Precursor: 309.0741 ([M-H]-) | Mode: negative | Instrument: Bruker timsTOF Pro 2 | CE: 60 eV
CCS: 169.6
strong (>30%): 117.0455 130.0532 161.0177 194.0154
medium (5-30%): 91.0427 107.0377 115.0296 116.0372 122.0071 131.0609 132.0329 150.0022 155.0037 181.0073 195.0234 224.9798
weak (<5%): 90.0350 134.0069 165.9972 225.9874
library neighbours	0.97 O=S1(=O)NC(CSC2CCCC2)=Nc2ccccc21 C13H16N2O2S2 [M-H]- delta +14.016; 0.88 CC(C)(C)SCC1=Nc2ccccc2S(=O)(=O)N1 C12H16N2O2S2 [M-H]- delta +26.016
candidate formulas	C8H17F3N2O5S (+1.1 ppm), C14H18N2O2S2 (+1.3 ppm), C10H19Cl2F3N2O (-4.1 ppm), C12H17F3N2S2 (+9.2 ppm); 66 CHNOPSFCl formulas within 10 ppm
formula	C14H18N2O2S2
fragments	195.0234 C8H7N2O2S-; 194.0154 C8H6N2O2S-; 181.0073 C7H5N2O2S-; 161.0177 C8H5N2S-; 131.0609 C8H7N2-; 130.0532 C8H6N2-; 117.0455 C7H5N2-; 116.0372 C7H4N2-
rdbe	7
smiles	O=S1(=O)NC(CSC2CCCCC2)=Nc2ccccc21
